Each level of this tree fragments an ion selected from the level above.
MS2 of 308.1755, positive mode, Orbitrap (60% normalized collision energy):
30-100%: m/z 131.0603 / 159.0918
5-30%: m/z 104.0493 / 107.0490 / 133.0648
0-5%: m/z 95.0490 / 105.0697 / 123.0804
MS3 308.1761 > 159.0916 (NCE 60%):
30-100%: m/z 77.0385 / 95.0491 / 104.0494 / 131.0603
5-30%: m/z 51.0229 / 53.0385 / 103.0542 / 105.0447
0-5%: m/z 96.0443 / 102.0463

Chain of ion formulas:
C19H22N3O+ -(C9H11NO)-> C10H11N2+
What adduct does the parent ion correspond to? [M+H]+
Predicted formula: C19H21N3O
Putative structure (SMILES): CCn1nc(CNC(=O)c2cc(C)cc(C)c2)c2ccccc21
Chemical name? N-[(1-ethyl-1H-indazol-3-yl)methyl]-3,5-dimethylbenzamide
